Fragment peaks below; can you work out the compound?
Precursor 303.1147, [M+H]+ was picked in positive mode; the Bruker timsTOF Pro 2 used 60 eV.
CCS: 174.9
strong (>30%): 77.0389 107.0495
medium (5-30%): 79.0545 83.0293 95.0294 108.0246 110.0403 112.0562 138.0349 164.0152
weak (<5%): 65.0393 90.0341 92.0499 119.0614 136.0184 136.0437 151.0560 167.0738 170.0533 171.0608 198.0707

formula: C16H15FN2O3
smiles: CNC(=O)c1cc(NC(=O)Cc2cccc(O)c2)ccc1F
